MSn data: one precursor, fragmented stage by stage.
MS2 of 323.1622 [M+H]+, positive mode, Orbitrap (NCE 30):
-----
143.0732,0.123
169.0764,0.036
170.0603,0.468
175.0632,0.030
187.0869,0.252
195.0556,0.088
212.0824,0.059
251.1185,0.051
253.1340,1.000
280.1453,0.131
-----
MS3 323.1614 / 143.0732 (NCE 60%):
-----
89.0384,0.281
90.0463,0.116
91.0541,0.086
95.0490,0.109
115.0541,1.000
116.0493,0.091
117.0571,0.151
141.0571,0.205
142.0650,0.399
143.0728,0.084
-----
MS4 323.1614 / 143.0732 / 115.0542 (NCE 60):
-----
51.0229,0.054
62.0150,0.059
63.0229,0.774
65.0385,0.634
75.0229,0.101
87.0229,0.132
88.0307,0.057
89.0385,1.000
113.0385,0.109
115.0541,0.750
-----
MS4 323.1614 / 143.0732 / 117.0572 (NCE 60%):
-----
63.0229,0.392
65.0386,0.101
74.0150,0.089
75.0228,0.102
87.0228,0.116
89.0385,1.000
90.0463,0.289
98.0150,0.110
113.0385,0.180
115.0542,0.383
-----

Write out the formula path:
C17H19N6O+, minus C7H10N5O gives C10H9N+, minus CH2N gives C9H7+
C17H19N6O+, minus C7H10N5O gives C10H9N+, minus C2H2 gives C8H7N+
1. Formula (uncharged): C17H18N6O
2. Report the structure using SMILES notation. Cc1ccnc2ccc(C(=O)NC3(c4nn[nH]n4)CCCC3)cc12
